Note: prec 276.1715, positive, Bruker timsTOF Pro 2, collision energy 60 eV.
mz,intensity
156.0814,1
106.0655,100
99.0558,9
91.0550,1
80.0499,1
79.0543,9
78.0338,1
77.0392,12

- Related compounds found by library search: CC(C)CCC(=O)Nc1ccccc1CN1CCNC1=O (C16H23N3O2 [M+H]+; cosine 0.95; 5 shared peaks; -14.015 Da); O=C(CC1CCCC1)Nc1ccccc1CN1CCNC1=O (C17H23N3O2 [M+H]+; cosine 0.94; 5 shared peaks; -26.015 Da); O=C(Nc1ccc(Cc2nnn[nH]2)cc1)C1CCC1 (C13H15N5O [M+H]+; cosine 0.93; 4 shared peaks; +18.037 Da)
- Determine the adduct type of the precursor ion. [M+H]+
- Candidate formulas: C8H21N9S (+0.6 ppm), C15H21N3O2 (+3.1 ppm), C10H22ClN7 (+6.2 ppm); 9 CHNOPSFCl formulas within 10 ppm
- MolecularFormula: C15H21N3O2
- Which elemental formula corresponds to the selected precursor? C15H22N3O2+
- Which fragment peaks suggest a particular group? 77.0392 = phenyl
- 2D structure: CCC(C)C(=O)Nc1ccccc1CN1CCNC1=O
- Name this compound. 2-methyl-N-{2-[(2-oxoimidazolidin-1-yl)methyl]phenyl}butanamide
